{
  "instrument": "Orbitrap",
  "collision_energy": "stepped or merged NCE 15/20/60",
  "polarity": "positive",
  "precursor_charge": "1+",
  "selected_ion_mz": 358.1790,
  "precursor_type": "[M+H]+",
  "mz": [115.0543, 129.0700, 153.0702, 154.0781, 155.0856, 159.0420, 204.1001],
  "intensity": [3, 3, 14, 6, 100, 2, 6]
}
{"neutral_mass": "357.1704", "candidate_formulas": "C14H29FNO6P (+0.2 ppm), C19H24ClN5 (-0.8 ppm), C22H22F3N (+3.6 ppm), C20H19N7 (+4.3 ppm); 27 CHNOPSFCl formulas within 5 ppm", "formula": "C22H22F3N", "fragments": "204.1001 C10H13F3N+; 155.0856 C12H11+; 153.0702 C12H9+", "class": "Benzenoids / Naphthalenes", "name": "Cinacalcet", "smiles": "CC(NCCCc1cccc(C(F)(F)F)c1)c1cccc2ccccc12"}
